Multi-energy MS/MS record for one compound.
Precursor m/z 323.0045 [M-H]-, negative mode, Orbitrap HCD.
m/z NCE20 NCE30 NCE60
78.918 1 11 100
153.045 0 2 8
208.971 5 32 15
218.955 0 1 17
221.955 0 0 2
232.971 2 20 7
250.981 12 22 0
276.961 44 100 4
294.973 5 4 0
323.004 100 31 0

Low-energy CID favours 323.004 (C13H12BrN2O3-), whereas high-energy CID favours 78.918 (Br-).
{"formula": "C13H13BrN2O3", "smiles": "O=C(C)Nc1c(C(=O)OCC)[nH]c2ccc(Br)cc12"}
